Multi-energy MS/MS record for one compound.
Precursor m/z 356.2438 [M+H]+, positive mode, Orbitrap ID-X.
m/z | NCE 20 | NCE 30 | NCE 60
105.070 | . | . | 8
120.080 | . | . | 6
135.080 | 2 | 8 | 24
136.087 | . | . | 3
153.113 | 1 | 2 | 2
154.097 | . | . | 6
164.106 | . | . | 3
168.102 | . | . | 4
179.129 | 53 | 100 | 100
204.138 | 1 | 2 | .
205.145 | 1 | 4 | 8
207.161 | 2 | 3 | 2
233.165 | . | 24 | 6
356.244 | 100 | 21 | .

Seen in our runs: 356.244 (C20H30N5O+) tops the low-energy scan, 179.129 (C9H15N4+) tops the high-energy scan.
FRAGMENTS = 179.129 C9H15N4+; 135.080 C9H11O+
FORMULA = C20H29N5O
SMILES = c1(N2CCN(CCc3ccc(OC)cc3)CC2)nc(C)cc(N(C)C)n1
